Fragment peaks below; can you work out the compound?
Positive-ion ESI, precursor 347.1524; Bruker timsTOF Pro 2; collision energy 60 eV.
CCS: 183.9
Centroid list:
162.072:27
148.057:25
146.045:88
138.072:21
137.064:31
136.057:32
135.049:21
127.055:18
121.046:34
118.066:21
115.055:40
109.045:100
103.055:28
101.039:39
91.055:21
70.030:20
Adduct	[M+H]+
Neutral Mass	346.1441
Precursor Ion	C17H20FN4O3+
Fragments	162.072 C10H9FN+, 148.057 C9H7FN+, 137.064 C8H8FN+, 136.057 C8H7FN+, 121.046 C8H6F+, 118.066 C8H8N+, 109.045 C7H6F+, 91.055 C7H7+
Diagnostic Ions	109.045 = fluorobenzyl; 91.055 = benzyl/tropylium
Formula	C17H19FN4O3
Rdbe	10
Groups	urea, benzene ring, morpholine, aryl fluoride
Smiles	O=C(NCc1nc(C2CC2)no1)N1CCOC(c2cccc(F)c2)C1
